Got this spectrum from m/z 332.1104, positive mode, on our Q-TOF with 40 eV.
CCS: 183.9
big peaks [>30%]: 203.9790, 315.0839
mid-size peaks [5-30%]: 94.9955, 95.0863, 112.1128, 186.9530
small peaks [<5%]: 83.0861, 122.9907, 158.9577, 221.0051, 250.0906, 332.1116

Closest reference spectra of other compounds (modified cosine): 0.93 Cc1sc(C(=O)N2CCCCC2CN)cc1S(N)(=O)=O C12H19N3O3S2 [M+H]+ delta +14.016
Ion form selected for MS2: [M+H]+
Elemental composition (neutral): C13H21N3O3S2
Give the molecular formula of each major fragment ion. 315.0839 C13H19N2O3S2+, 203.9790 C6H6NO3S2+, 186.9530 C6H3O3S2+
Inferred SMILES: s1c(C(=O)N2CCCC(C)C2CN)cc(S(N)(=O)=O)c1C
